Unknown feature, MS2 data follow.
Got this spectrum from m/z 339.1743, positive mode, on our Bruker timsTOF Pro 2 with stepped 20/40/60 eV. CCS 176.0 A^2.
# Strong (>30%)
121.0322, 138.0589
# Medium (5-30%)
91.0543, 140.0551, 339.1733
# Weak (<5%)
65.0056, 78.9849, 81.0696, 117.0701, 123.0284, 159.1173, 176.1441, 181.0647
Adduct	[M+H]+
Neutral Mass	338.1664
Fragments	138.0589 C4H12NO2S+; 121.0322 C4H9O2S+; 91.0543 C7H7+
Formula	C17H26N2O3S
Smiles	CS(=O)(=O)CCCNC(=O)NC1CCCC1Cc1ccccc1
